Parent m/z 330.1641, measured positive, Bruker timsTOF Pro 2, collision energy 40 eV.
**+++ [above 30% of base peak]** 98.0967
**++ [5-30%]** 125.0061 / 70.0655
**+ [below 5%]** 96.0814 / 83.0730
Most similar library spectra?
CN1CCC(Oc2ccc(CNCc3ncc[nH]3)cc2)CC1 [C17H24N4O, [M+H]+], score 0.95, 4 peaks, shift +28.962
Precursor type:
[M+H]+
Candidate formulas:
C18H23N3OS (+1.9 ppm), C20H24ClNO (+6.6 ppm), C11H20FN9S (+6.6 ppm), C8H18F3N9O2 (+9.9 ppm); 40 CHNOPSFCl formulas within 10 ppm
What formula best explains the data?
C18H23N3OS
Proposed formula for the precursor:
C18H24N3OS+
Annotated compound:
5-methyl-N-{2-[(1-methylpiperidin-4-yl)amino]phenyl}thiophene-2-carboxamide
In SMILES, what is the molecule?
Cc1ccc(C(=O)Nc2ccccc2NC2CCN(C)CC2)s1
